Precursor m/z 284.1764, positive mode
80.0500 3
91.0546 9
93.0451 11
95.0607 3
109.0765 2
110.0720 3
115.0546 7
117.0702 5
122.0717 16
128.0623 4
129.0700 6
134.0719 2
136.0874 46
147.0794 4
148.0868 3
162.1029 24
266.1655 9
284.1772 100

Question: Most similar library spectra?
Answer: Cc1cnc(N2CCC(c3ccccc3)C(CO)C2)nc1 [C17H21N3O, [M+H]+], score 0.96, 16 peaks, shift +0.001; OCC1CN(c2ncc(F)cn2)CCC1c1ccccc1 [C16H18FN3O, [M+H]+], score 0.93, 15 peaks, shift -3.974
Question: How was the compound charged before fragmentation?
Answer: [M+H]+
Question: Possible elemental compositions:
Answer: C9H23ClFN7 (+1.3 ppm), C17H21N3O (+2.3 ppm), C11H23F2N3O3 (-5.7 ppm), C14H25N3OS (-9.6 ppm); 14 CHNOPSFCl formulas within 10 ppm
Question: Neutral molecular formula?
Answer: C17H21N3O
Question: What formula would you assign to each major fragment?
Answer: 266.1655 C17H20N3+, 162.1029 C9H12N3+, 136.0874 C7H10N3+, 122.0717 C6H8N3+, 93.0451 C5H5N2+
Question: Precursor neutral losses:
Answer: H2O (water) to 266.1655
Question: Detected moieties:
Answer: alcohol; benzene ring; piperidine; pyrimidine
Question: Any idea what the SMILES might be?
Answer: c1cc(C)nc(N2CCC(c3ccccc3)C(CO)C2)n1
Question: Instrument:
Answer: Bruker timsTOF Pro 2
Question: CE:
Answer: 20/40/60 eV combined
Question: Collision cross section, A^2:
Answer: 167.4
